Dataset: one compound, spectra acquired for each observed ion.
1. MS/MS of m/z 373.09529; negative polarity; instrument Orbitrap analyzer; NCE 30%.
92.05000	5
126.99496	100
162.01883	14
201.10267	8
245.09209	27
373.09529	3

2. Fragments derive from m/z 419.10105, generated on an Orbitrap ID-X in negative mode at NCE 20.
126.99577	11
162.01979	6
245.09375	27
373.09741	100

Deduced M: 374.1026 from 373.09529 as [M-H]-, 374.1028 from 419.10105 as [M+HCOO]-.
Deduce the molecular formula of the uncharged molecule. C19H19ClN2O4
Which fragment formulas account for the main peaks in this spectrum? from the [M-H]- precursor, 245.09209 C13H13N2O3-, 201.10267 C12H13N2O-, 162.01883 C8H4NO3-, 126.99496 C6H4ClO-, 92.05000 C6H6N-
Annotation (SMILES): O=C(O)c1cccc(NC(=O)N2CCC(Oc3ccccc3Cl)CC2)c1
